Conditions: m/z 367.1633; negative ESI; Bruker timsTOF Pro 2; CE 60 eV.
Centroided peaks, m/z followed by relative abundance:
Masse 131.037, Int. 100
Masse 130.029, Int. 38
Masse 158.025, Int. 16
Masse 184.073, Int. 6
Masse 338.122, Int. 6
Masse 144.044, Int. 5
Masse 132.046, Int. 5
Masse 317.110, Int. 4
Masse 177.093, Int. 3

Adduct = [M-H]-
Neutral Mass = 368.1712
Precursor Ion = C19H22F3N2O2-
Fragments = 158.025 C9H4NO2-; 131.037 C8H5NO-; 130.029 C8H4NO-
Formula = C19H23F3N2O2
Rdbe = 8
Groups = amide, benzene ring, indole, piperidine, trifluoromethyl
Smiles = O(CC)c1ccc2cc(C(=O)N3CCC(C(F)(F)F)C(C)(C)C3)[nH]c2c1
